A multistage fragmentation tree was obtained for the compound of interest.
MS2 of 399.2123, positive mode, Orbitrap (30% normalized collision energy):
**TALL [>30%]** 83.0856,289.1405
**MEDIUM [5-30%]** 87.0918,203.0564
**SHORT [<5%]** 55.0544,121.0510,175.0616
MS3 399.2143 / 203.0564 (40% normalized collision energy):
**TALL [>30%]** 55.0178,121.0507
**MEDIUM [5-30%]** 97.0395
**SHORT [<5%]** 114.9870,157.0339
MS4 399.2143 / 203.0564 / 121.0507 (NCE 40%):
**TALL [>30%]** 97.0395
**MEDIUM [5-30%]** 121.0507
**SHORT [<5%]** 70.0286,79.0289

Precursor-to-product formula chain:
C20H27N6O3+, minus C11H20N2O gives C9H7N4O2+, minus C4H2O2 gives C5H5N4+
Question: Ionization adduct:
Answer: [M+H]+
Question: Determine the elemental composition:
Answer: C20H26N6O3
Question: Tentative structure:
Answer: O=C(CCc1nc(-c2ncccn2)no1)N1CCN(C(=O)C2CCCCC2)CC1
